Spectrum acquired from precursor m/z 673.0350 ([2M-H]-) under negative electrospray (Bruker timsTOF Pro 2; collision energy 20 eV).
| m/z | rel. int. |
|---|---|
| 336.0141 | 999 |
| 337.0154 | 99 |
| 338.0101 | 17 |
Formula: C12H16ClNO4S2
Fragments: 336.0141 C12H15ClNO4S2-
Rdbe: 5
